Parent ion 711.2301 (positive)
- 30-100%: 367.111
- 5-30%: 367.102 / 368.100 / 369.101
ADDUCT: [2M+Na]+
FORMULA: C18H20N2O3S
INSTRUMENT: Bruker timsTOF Pro 2
COLLISION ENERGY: 20 eV
CCS: 273.9
